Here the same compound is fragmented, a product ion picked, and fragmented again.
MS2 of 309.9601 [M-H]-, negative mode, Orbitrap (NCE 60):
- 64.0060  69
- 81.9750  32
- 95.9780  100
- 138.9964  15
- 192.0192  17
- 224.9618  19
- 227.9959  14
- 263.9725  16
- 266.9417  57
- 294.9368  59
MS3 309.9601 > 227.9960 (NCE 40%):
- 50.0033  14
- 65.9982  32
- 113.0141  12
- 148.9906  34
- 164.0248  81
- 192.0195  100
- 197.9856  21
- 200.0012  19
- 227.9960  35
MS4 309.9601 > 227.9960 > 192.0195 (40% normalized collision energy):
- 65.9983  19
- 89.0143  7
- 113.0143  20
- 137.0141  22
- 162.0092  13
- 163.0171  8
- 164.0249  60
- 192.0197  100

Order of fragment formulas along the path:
C12H6Cl2N3OS- -(CH3ClS)-> C11H3ClN3O- -(ClH)-> C11H2N3O-
FORMULA: C12H7Cl2N3OS
SMILES: CSc1nc(-c2ccc(Cl)cc2Cl)[nH]c(=O)c1C#N
